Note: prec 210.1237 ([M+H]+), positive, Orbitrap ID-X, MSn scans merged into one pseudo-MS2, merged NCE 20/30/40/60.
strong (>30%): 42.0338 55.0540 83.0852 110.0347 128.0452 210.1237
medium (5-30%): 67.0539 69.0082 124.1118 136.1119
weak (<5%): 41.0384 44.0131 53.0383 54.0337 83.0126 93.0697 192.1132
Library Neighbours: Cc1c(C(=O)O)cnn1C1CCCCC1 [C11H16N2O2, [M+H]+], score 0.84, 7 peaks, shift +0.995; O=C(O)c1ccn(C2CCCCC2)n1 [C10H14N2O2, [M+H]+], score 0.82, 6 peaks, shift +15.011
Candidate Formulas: C10H15N3O2 (0.0 ppm), C5H16ClN7 (+4.1 ppm)
Formula: C10H15N3O2
Smiles: Cc1c(C(=O)O)nnn1CC1CCCC1
